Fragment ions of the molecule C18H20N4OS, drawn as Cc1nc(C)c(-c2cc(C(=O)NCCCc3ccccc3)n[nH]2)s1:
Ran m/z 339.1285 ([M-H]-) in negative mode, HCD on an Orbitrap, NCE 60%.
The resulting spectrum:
idx,m/z,Intensity,Annotation
1,40.0190,15,C2H2N-
2,65.0143,73,C3HN2-
3,70.9960,3,
4,95.9913,11,C4H2NS-
5,110.0071,8,C5H4NS-
6,137.0180,100,
7,178.0448,4,C8H8N3S-
